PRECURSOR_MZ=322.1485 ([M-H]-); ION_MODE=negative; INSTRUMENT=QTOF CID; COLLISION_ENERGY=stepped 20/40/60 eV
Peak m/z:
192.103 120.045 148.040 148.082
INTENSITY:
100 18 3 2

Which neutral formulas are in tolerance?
C17H25NO3S (+0.8 ppm), C14H27Cl2N3O (+8.2 ppm), C13H27ClN3O2P (+8.8 ppm); 27 CHNOPSFCl formulas within 10 ppm
What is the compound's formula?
C17H25NO3S
Note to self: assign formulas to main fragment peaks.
192.103 C11H14NO2-, 148.040 C8H6NO2-, 120.045 C7H6NO-
Structure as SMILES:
CCOc1cccc(CNC(=O)CS(=O)C2CCCCC2)c1
Name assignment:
2-(cyclohexanesulfinyl)-N-[(3-ethoxyphenyl)methyl]acetamide
